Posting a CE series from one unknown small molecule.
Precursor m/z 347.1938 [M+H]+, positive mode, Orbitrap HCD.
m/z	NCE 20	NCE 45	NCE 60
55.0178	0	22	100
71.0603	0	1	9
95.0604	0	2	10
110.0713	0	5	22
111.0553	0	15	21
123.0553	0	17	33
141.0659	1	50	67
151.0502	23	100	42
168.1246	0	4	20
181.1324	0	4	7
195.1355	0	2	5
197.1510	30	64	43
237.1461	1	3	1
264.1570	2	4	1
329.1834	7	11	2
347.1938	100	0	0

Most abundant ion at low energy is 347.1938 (C15H23N8O2+); at high energy it is 55.0178 (C3H3O+).
Molecular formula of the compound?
C15H22N8O2
Connectivity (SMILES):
Cc1cc(=O)n(CC(=O)NCc2nc(N(C)C)nc(N(C)C)n2)cn1
